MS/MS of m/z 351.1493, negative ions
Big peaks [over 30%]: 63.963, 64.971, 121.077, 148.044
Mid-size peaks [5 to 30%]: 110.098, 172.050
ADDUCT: [M-H]-
FORMULA: C16H24N4O3S
PRECURSOR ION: C16H23N4O3S-
FRAGMENTS: 121.077 C7H9N2-, 64.971 HO2S-, 63.963 O2S-
GROUPS: amide; sulfonamide; pyridine
NAME: N-cyclopentyl-1-[6-(dimethylamino)pyridine-3-carbonyl]azetidine-3-sulfonamide
SMILES: CN(C)c1ccc(C(=O)N2CC(S(=O)(=O)NC3CCCC3)C2)cn1
INSTRUMENT: Bruker timsTOF Pro 2
COLLISION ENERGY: 60 eV
CCS: 193.8
